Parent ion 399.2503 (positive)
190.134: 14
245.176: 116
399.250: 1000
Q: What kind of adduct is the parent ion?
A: [M+H]+
Q: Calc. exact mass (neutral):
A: 398.2430
Q: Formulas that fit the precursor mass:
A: C21H30N6O2 (0.0 ppm), C19H40FO3PS (+2.6 ppm), C20H34F4O3 (-3.5 ppm); 25 CHNOPSFCl formulas within 5 ppm
Q: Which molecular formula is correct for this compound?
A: C21H30N6O2
Q: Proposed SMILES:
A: Cc1nc(C2CC2)nc(N2CCN(Cc3nnc(C4CCOCC4)o3)CC2)c1C
Q: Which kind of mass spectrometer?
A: Orbitrap ID-X
Q: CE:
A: NCE 20%
